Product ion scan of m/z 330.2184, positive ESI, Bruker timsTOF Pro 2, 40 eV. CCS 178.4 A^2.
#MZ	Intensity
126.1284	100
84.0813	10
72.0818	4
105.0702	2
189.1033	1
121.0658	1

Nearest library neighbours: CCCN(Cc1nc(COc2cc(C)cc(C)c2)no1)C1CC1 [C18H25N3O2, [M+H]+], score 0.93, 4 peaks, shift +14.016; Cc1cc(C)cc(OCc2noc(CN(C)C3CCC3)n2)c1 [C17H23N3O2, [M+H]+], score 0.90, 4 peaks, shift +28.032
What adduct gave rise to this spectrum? [M+H]+
What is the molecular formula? C19H27N3O2
Connectivity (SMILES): Cc1cc(C)cc(OCc2noc(CN(C(C)C)C3CCC3)n2)c1
